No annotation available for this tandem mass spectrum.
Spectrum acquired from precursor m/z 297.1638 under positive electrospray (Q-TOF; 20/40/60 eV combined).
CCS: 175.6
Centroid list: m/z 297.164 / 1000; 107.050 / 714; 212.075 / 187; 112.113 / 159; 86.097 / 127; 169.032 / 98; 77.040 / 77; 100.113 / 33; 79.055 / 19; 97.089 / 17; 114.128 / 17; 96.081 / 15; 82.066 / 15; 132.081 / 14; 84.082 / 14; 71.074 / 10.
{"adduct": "[M+H]+", "neutral_mass": "296.1558", "precursor_ion": "C15H25N2O2S+", "fragments": "212.075 C10H14NO2S+; 169.032 C8H9O2S+; 112.113 C7H14N+; 86.097 C5H12N+; 77.040 C6H5+", "diagnostic_ions": "77.040 = phenyl", "formula": "C15H24N2O2S", "rdbe": "5", "groups": "tertiary amine; benzene ring; piperazine", "smiles": "CN1CCN(Cc2ccc(S(C)(=O)=O)cc2)C(C)(C)C1"}
